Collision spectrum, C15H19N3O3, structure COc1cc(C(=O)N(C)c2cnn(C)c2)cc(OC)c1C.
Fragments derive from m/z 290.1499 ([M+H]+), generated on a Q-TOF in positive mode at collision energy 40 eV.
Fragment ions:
Product m/z	Abund	Annotation
77.0386	12	C6H5+
79.0542	5
80.0618	4
91.0544	76	C7H7+
93.0702	11	C7H9+
103.0546	3	C8H7+
106.0413	4	C5H4N3+
107.0494	2	C7H7O+
108.0572	18	C5H6N3+
110.0716	38	C5H8N3+
121.0287	9
121.0649	6	C8H9O+
123.0807	59	C8H11O+
135.0446	3	C8H7O2+
136.0523	45	C6H6N3O+
151.0759	54	C9H11O2+
165.0548	3	C9H9O3+
179.0706	100	C10H11O3+
Ion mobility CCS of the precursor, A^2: 166.9
